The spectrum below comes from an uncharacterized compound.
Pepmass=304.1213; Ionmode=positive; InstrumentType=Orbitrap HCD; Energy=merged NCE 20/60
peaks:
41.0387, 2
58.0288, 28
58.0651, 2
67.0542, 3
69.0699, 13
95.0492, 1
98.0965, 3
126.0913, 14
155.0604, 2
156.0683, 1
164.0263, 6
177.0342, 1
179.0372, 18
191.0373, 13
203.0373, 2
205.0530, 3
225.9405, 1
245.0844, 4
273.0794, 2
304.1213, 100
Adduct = [M+H]+
Formula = C16H18ClN3O
Groups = amide, aniline nitrogen, benzene ring, pyridine, piperidine, aryl chloride
Smiles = c12cccc(Cl)c1nccc2N1CCC(C(=O)NC)CC1
